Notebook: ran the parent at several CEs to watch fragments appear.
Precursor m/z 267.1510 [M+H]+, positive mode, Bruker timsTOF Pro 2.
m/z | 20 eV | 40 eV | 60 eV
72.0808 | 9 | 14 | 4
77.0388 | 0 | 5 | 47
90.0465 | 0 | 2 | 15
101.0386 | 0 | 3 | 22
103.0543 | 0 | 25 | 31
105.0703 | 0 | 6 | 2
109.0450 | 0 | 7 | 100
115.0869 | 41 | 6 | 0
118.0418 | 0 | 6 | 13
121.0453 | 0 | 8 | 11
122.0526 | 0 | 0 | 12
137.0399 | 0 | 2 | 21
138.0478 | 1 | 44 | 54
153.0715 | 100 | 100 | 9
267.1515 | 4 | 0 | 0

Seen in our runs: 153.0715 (C9H10FO+) tops the low-energy scan, 109.0450 (C7H6F+) tops the high-energy scan.
1. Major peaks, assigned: 153.0715 C9H10FO+; 138.0478 C8H7FO+; 137.0399 C8H6FO+; 122.0526 C8H7F+; 121.0453 C8H6F+; 118.0418 C8H6O+; 115.0869 C5H11N2O+; 109.0450 C7H6F+
2. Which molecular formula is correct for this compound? C14H19FN2O2
3. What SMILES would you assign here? C=C(C)CNC(=O)NC(C)c1ccc(OC)c(F)c1
